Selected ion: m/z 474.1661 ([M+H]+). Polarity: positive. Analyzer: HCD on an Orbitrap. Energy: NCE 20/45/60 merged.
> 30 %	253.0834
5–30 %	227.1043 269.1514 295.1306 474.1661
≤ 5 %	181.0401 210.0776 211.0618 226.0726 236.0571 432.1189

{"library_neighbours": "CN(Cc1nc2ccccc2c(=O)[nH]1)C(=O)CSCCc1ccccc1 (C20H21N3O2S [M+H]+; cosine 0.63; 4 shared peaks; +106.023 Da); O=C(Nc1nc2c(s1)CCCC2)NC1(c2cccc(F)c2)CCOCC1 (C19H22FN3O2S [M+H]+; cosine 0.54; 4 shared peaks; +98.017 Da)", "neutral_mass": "473.1587", "candidate_formulas": "C22H19F4N7O (+0.2 ppm), C15H28FN5O9S (-0.7 ppm), C14H23F4N9O3S (+1.6 ppm), C21H24ClF4N5O (-3.7 ppm); 139 CHNOPSFCl formulas within 5 ppm", "formula": "C22H19F4N7O", "class": "Azoles / Pyrazoles", "smiles": "CC(C)n1nc(-c2ccc(NC(=O)Nc3cc(C(F)(F)F)ccc3F)cc2)c2c(N)ncnc21", "name": "AD80"}
